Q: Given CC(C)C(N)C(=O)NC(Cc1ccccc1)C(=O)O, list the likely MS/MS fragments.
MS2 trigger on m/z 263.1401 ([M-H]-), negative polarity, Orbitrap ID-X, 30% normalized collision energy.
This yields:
strong (>30%): 115.087
medium (5-30%): 91.055 147.045 164.071 219.149 263.139
